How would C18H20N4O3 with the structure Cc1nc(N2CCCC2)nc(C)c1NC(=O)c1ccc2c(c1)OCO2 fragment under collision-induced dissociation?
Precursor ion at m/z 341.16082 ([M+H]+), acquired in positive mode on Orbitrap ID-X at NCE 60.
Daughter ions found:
149.02322 (100, C8H5O3+), 152.11810 (13), 192.13686 (16, C10H16N4+), 204.06547 (8), 219.12402 (8, C11H15N4O+), 299.11392 (8, C15H15N4O3+), 339.14477 (8), 341.16037 (13, C18H21N4O3+)
